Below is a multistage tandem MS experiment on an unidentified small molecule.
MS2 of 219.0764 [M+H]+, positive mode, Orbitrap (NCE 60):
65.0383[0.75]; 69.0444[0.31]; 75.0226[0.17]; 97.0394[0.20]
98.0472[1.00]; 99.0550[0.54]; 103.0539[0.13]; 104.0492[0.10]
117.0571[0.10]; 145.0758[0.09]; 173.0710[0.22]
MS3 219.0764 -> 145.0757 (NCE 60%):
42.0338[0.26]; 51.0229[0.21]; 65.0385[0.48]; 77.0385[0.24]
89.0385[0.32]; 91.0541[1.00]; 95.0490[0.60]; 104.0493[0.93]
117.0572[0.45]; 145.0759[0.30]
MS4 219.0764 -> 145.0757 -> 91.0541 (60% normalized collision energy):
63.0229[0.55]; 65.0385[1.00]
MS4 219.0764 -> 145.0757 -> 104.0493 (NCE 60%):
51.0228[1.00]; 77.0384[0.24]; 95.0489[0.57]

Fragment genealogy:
C11H11N2O3+ -(C2H2O3)-> C9H9N2+ -(C2H2N2)-> C7H7+
C11H11N2O3+ -(C2H2O3)-> C9H9N2+ -(C2H3N)-> C7H6N+
Provide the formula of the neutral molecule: C11H10N2O3. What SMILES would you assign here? Cn1ccnc1Oc1cccc(C(=O)O)c1.
